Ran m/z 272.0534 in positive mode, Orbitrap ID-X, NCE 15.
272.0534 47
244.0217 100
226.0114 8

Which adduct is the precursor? [M+H]+
Theoretical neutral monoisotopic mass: 271.0456
Formula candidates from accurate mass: C12H8F3NO3 (+1.8 ppm), C7H12ClF2N5S (-3.2 ppm), C8H10N5O4P (-3.4 ppm), C10H13N3O2S2 (+4.4 ppm), C7H9ClF3N5O (+5.0 ppm); 18 CHNOPSFCl formulas within 5 ppm
Composition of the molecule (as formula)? C12H8F3NO3
Please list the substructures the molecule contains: ester, benzene ring, pyridine, aryl fluoride
Identify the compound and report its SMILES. CCOC(=O)c1c[nH]c2c(F)c(F)c(F)cc2c1=O
